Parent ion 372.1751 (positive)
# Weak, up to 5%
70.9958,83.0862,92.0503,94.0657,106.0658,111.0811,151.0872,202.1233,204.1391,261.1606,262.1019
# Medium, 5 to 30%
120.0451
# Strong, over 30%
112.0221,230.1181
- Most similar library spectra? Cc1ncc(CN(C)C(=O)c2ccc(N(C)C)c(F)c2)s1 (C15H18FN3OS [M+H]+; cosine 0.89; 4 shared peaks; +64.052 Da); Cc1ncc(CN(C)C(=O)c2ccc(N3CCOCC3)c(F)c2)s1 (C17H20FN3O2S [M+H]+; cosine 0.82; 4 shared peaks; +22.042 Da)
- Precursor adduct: [M+H]+
- exact_mass_neutral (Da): 371.1667
- Chemical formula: C20H25N3O2S
- Substructure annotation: amide, benzene ring, thiazole
- Any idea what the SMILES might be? Cc1ncc(CN(C)C(=O)c2cccc(NC(=O)C3CCCCC3)c2)s1
- Compound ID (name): 3-cyclohexaneamido-N-methyl-N-[(2-methyl-1,3-thiazol-5-yl)methyl]benzamide
- MS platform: Bruker timsTOF Pro 2
- CE: 40 eV
- Collision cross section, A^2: 189.3
